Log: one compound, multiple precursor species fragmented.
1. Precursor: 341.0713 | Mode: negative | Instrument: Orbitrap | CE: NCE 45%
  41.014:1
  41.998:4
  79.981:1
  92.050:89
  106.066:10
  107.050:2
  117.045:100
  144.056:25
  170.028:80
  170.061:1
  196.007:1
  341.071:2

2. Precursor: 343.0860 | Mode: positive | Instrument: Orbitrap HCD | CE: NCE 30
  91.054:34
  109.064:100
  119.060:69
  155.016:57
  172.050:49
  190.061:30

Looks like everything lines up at 342.0786 from 341.0713 as [M-H]-; 342.0787 from 343.0860 as [M+H]+ neutral.
Question: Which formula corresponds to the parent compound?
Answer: C16H14N4O3S
Question: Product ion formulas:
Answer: from the [M-H]- precursor, 170.028 C7H8NO2S-; 144.056 C8H6N3-; 41.998 CNO-
Question: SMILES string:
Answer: Cc1ccc(S(=O)(=O)NC(=O)c2cnn(-c3ccccc3)n2)cc1
